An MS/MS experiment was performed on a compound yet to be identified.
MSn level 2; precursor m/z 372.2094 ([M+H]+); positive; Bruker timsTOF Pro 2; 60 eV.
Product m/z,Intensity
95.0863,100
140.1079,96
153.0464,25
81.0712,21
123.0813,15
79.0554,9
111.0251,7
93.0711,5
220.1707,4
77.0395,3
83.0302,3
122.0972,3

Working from [M+H]+: M = 372.2094 - 1.0073 = 371.2021 Da.
How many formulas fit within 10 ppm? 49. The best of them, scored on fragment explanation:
C18H27F2N3O3 +0.2 ppm, 100%
C21H26FN3O2 +3.3 ppm, 100%
C14H23F2N9O +7.4 ppm, 100%
Explained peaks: C21H26FN3O2 ties C18H27F2N3O3. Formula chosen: C21H26FN3O2 (+3.3 ppm, RDBE 10).
Breaking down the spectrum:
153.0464 C7H6FN2O+, loss of C14H21NO
140.1079 C8H14NO+, loss of C13H13FN2O
95.0863 C7H11+, loss of C14H16FN3O2
81.0712 C6H9+, loss of C15H18FN3O2
For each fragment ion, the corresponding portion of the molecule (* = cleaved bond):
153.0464 *Nc1nc2cc(F)ccc2o1
140.1079 *NC(=O)C12CCC(CC1)C2
95.0863 *C12CCC(CC1)C2
81.0712 *C1CCC(*)CC1
Hit: N-[(1r,4r)-4-[(5-fluoro-1,3-benzoxazol-2-yl)amino]cyclohexyl]bicyclo[2.2.1]heptane-1-carboxamide, C21H26FN3O2, O=C(NC1CCC(Nc2nc3cc(F)ccc3o2)CC1)C12CCC(CC1)C2
